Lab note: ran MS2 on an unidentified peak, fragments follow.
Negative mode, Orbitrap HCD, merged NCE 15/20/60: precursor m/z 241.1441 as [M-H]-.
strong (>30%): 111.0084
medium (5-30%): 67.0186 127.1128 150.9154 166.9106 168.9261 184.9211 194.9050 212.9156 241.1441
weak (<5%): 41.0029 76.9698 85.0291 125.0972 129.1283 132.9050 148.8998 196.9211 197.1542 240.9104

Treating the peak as [M-H]- leaves a neutral of 241.1441 + 1.0073 = 242.1514 Da.
Mass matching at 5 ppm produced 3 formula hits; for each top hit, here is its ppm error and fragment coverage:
C13H22O4 -1.8 ppm, 62%
C14H23FS +3.8 ppm, 0%
C6H19FN6O3 +4.6 ppm, 0%
For C13H22O4, m/z 111.0084 corresponds to C5H3O3-; C14H23FS offers no such fragment.
Taking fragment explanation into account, C13H22O4 ranks highest (-1.8 ppm; RDBE 3).
Annotated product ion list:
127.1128 C8H15O-, loss of C5H6O3
111.0084 C5H3O3-, loss of C8H18O
67.0186 C4H3O-, loss of C9H18O3
Matched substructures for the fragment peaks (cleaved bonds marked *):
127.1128 *OCCCCCCCC
111.0084 *C(=O)CC(=C)C(=O)O
What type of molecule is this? Lipids and lipid-like molecules > Fatty Acyls > Fatty acid esters
This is 4-Octyl Itaconate (C13H22O4): C=C(CC(=O)OCCCCCCCC)C(=O)O
